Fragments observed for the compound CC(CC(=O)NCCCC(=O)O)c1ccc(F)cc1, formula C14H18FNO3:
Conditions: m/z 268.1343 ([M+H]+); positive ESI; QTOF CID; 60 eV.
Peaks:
strong (>30%): 77.039 [C6H5+] 86.060 [C4H8NO+] 103.055 [C8H7+]
medium (5-30%): 101.040 109.045 [C7H6F+] 123.061 [C8H8F+]
weak (<5%): 97.045 [C6H6F+] 102.047 [C8H6+]
Collision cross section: 159.8
